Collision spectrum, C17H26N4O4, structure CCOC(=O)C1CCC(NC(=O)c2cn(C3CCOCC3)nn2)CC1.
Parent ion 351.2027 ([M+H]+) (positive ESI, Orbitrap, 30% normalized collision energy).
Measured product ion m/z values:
peaks = [(43.0180, 7), (57.0699, 10), (67.0542, 28), (81.0699, 100), (85.0397, 16), (85.0649, 42), (102.0914, 15), (109.0649, 21), (113.0459, 18), (126.0915, 23), (152.0709, 9), (155.1068, 32), (166.0866, 26), (172.1336, 35), (180.0772, 7), (193.0975, 19), (197.1036, 47), (198.0876, 24), (277.1553, 32), (305.1614, 18)]
